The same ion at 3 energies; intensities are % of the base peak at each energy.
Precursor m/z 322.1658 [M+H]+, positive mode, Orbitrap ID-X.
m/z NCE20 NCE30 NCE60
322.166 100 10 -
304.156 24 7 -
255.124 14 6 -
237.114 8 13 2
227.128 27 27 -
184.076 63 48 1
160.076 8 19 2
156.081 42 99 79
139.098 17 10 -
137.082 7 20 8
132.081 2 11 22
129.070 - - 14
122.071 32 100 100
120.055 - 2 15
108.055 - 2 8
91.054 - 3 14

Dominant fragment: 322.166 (C18H20N5O+) at low energy, 122.071 (C6H8N3+) at high energy.
FRAGMENTS: 304.156 C18H18N5+, 255.124 C14H15N4O+, 237.114 C14H13N4+, 227.128 C13H15N4+, 184.076 C12H10NO+, 160.076 C10H10NO+, 156.081 C11H10N+, 139.098 C6H11N4+
FORMULA: C18H19N5O
SMILES: O=C(NCCNc1ncccn1)C(c1ccccc1)n1cccc1
